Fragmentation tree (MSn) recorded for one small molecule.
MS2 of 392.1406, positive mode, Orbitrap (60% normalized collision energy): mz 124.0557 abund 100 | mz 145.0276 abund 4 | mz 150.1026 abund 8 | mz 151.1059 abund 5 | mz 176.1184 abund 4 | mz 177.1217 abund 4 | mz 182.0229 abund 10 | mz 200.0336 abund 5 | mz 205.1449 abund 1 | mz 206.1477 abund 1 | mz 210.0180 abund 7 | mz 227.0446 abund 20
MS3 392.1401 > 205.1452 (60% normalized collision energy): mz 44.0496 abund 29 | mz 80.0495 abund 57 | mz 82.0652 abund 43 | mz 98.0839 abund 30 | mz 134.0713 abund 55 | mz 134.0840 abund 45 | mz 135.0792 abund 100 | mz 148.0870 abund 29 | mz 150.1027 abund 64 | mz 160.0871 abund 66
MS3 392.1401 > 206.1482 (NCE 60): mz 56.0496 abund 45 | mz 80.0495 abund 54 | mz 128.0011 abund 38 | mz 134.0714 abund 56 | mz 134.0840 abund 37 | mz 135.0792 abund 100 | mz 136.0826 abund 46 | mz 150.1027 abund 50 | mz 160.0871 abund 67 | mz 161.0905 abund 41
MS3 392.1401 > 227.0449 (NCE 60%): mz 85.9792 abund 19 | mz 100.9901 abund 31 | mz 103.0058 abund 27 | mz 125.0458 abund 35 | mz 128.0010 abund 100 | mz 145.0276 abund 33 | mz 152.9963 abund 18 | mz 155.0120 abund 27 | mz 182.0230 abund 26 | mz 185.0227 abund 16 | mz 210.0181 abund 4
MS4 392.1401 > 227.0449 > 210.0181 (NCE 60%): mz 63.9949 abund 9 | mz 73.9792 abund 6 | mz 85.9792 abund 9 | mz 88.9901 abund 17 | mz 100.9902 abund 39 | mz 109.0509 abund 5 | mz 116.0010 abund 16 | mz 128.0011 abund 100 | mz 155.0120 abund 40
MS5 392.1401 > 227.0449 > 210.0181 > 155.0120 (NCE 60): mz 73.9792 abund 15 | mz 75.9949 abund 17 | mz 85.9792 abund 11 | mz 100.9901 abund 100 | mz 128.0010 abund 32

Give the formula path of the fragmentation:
C17H20ClFN7O+ -(C10H12FN)-> C7H8ClN6O+ -(H3N)-> C7H5ClN5O+ -(C2HNO)-> C5H4ClN4+
Which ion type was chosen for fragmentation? [M+H]+. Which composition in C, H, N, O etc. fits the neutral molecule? C17H19ClFN7O. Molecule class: Organoheterocyclic compounds > Diazines > Pyrimidines and pyrimidine derivatives. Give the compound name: AZ-23. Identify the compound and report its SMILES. CC(C)Oc1cc(Nc2nc(NC(C)c3ccc(F)cn3)ncc2Cl)[nH]n1.
